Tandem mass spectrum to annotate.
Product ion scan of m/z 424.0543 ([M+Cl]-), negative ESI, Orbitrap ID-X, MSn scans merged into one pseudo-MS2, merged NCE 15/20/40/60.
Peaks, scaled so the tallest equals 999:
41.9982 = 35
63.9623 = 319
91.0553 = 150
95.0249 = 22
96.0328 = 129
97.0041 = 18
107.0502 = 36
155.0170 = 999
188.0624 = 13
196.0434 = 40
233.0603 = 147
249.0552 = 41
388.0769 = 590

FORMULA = C18H16FN3O4S
SMILES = Cc1ccc(S(=O)(=O)n2ccn(CC(=O)Nc3cccc(F)c3)c2=O)cc1
